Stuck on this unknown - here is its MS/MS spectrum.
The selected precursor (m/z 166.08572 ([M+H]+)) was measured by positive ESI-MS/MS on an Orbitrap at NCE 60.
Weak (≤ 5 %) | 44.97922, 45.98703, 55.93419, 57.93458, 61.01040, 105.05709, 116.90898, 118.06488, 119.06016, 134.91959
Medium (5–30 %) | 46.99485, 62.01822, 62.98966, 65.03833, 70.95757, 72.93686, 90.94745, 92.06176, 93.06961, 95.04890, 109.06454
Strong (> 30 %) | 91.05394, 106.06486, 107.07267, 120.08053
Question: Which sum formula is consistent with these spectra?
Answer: C9H11NO2
Question: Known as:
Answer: p-Tolylamino-acetic acid
Question: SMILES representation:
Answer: Cc1ccc(NCC(=O)O)cc1
